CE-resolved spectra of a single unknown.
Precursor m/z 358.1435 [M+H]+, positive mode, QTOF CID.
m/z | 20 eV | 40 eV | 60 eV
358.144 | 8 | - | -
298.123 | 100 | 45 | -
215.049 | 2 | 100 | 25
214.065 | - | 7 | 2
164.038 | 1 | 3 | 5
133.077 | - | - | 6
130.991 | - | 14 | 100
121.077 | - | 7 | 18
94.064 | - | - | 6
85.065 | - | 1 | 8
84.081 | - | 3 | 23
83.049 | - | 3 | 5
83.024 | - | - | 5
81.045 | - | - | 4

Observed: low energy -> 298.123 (C13H20N3O3S+) base peak; high energy -> 130.991 (C3H3N2O2S+) base peak.
Peak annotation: 298.123 C13H20N3O3S+; 215.049 C8H11N2O3S+; 130.991 C3H3N2O2S+; 121.077 C7H9N2+; 84.081 C5H10N+. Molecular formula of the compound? C15H23N3O5S. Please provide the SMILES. O=C(O)CC1CCCCN1S(=O)(=O)c1cnn(C2CCOCC2)c1.
